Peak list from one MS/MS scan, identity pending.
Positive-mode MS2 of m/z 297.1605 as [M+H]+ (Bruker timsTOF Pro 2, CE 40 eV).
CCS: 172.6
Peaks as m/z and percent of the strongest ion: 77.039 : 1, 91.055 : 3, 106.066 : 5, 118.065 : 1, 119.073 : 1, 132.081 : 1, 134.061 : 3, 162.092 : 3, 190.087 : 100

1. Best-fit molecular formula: C18H20N2O2
2. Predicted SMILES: c1ccccc1N(C)C(=O)c1ccc(N2CCOCC2)cc1
